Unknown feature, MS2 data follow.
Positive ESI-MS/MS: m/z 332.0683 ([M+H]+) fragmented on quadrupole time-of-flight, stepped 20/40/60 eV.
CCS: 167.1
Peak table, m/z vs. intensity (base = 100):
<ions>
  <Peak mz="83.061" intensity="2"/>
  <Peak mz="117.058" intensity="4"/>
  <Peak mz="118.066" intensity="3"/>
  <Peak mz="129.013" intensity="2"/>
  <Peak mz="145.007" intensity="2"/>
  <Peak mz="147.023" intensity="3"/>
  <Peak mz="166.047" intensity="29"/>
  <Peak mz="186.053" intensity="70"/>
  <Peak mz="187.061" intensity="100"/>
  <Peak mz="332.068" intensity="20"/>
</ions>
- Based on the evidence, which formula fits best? C13H12F3N3O2S
- Detected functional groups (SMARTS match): aniline nitrogen; sulfonamide; benzene ring; imidazole; trifluoromethyl
- Structure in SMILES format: c1cc2c(c(C(F)(F)F)c1)CCN2S(=O)(=O)c1cn(C)cn1
- What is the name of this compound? 1-[(1-methyl-1H-imidazol-4-yl)sulfonyl]-4-(trifluoromethyl)-2,3-dihydro-1H-indole
